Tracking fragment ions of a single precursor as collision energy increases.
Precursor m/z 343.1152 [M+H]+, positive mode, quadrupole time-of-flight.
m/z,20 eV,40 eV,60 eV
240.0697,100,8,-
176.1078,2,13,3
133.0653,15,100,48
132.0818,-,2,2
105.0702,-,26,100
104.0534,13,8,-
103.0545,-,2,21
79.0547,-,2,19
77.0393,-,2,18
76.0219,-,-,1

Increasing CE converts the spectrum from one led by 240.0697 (C11H14NO3S+) to one led by 105.0702 (C8H9+).
FRAGMENTS	240.0697 C11H14NO3S+; 176.1078 C11H14NO+; 133.0653 C9H9O+; 105.0702 C8H9+; 104.0534 C4H10NS+; 103.0545 C8H7+; 77.0393 C6H5+
FORMULA	C15H22N2O3S2
SMILES	Cc1cc(C)cc(C(=O)NCCS(=O)(=O)N2CCSCC2)c1
